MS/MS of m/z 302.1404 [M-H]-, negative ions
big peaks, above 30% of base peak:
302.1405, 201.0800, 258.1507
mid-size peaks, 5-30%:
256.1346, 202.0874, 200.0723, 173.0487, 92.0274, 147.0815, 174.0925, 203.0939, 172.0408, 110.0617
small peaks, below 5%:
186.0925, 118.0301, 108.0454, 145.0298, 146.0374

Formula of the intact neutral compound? C17H21NO4
Looking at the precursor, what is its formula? C17H20NO4-
Fragmentation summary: 258.1507 C16H20NO2-; 256.1346 C16H18NO2-; 201.0800 C12H11NO2-
Rings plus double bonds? 8
Structural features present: carboxylic acid, amide, benzene ring, piperidine
Structure, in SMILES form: O=C(O)C1CCCCN1C(=O)c1ccc(OCC2CC2)cc1
Instrument: Bruker timsTOF Pro 2
Which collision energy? 20/40/60 eV combined
CCS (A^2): 183.8
